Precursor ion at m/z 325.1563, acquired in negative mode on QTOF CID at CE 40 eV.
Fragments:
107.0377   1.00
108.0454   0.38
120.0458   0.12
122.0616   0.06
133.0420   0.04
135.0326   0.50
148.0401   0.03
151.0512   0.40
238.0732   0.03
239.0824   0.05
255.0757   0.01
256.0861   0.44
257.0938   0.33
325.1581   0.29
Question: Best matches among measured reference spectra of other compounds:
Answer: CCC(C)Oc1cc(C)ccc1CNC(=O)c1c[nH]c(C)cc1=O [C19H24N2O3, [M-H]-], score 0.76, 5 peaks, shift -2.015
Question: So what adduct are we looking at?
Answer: [M-H]-
Question: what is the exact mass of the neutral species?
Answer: 326.1630
Question: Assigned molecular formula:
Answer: C19H22N2O3
Question: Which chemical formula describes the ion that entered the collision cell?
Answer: C19H21N2O3-
Question: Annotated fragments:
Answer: 256.0861 C14H12N2O3-, 135.0326 C7H5NO2-, 107.0377 C6H5NO-
Question: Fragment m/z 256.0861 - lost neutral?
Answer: C5H9
Question: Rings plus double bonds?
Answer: 10
Question: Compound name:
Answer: N-{[3-(cyclopentyloxy)phenyl]methyl}-6-methyl-4-oxo-1,4-dihydropyridine-3-carboxamide
Question: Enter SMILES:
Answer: Cc1cc(=O)c(C(=O)NCc2cccc(OC3CCCC3)c2)c[nH]1
